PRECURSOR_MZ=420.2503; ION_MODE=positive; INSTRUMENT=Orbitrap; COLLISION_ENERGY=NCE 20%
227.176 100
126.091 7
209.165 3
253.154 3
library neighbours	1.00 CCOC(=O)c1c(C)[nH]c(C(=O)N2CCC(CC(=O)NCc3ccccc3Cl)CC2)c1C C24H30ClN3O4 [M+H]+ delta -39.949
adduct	[M+H]+
formula	C22H33N3O5
precursor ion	C22H34N3O5+
fragments	253.154 C13H21N2O3+; 227.176 C12H23N2O2+; 209.165 C12H21N2O+; 126.091 C7H12NO+
groups	ester, amide, piperidine
smiles	CCOC(=O)c1c(C)[nH]c(C(=O)N2CCC(CC(=O)NCC3CCCO3)CC2)c1C
